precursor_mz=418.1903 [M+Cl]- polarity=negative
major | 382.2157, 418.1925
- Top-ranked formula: C22H29N3O3
- Elemental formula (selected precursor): C22H29ClN3O3-
- Compound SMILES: O=C(Cn1ccc(=O)c2ccccc21)NCC1(N2CCOCC2)CCCCC1
- Which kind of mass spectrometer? Orbitrap ID-X
- Energy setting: 20% (normalized)
